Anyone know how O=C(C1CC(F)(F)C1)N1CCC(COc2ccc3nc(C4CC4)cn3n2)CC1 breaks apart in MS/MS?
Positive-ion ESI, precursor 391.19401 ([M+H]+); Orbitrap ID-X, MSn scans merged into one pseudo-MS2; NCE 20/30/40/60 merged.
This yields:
  52.01817=4.6% [C3H2N+]
  65.03849=3.7% [C5H5+]
  67.04153=3.7% [C4H5N+]
  71.02905=6.8% [C4H4F+]
  80.01303=5.4% [C4H2NO+]
  80.04935=4.0% [C5H6N+]
  91.03528=8.4% [C4H5F2+]
  98.09629=42.4% [C6H12N+]
  119.03016=5.0% [C5H5F2O+]
  122.03484=13.8%
  148.05042=37.2% [C7H6N3O+]
  149.02316=5.3%
  176.08184=100.0% [C9H10N3O+]
  216.11951=18.7% [C11H16F2NO+]
  294.10504=9.5%
  391.19388=27.1% [C20H25F2N4O2+]
